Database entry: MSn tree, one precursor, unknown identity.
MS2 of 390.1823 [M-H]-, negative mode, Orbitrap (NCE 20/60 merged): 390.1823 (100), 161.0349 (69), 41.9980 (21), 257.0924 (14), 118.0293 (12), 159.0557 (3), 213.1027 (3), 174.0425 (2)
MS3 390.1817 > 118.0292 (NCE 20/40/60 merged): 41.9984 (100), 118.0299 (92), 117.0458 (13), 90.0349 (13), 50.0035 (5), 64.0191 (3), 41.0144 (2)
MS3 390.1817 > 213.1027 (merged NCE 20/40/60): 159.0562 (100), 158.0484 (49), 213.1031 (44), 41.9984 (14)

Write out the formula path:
C23H24N3O3- -(C10H11NO2)-> C13H13N2O-
FORMULA: C23H25N3O3
SMILES: O=C(CCCCCn1c(=O)[nH]c2ccccc2c1=O)N1CCc2ccccc2C1
